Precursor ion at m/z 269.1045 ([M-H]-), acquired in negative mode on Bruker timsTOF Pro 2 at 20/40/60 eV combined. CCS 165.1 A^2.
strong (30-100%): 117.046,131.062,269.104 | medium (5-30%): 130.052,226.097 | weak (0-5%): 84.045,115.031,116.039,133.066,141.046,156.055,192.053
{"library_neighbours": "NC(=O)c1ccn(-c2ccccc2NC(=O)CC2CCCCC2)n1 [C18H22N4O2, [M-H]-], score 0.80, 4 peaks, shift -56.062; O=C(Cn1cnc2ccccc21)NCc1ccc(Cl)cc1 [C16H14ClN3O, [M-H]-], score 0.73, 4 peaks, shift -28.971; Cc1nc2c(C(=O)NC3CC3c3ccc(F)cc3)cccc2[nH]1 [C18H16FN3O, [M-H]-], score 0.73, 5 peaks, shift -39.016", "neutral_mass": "270.1117", "candidate_formulas": "C14H14N4O2 (+0.4 ppm), C11H23FO2S2 (-2.1 ppm), C12H19N2O3P (-5.7 ppm), C11H20F2O3S (+6.1 ppm); 23 CHNOPSFCl formulas within 10 ppm", "formula": "C14H14N4O2", "smiles": "NC(=O)c1ccn(-c2ccccc2NC(=O)C2CC2)n1"}
